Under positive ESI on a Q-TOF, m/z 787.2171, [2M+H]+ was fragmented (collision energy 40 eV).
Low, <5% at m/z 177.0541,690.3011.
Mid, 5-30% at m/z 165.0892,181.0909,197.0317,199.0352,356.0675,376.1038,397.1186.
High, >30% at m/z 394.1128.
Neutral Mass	393.1046
Formula	C19H20FNO5S
Groups	sulfonamide; benzene ring; morpholine; aryl fluoride
Smiles	O=S(=O)(c1ccc2c(c1)OCCCO2)N1CCOC(c2ccc(F)cc2)C1
